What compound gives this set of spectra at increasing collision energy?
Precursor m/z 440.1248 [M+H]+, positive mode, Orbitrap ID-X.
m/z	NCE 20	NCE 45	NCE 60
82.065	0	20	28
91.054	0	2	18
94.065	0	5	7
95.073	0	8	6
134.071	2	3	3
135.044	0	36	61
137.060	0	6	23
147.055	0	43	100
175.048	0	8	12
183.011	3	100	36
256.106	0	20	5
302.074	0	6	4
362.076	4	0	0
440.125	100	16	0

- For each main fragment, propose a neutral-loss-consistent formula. 256.106 C12H13F3N3+, 183.011 C8H7O3S+, 175.048 C7H6F3N2+, 91.054 C7H7+, 82.065 C5H8N+
- Formula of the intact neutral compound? C20H20F3N3O3S
- Enter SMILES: O=S(=O)(c1ccc2c(c1)CCO2)N1CCC2CN(c3ccc(C(F)(F)F)cn3)CC21
- Which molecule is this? 2-[1-(2,3-dihydro-1-benzofuran-5-sulfonyl)-octahydropyrrolo[2,3-c]pyrrol-5-yl]-5-(trifluoromethyl)pyridine
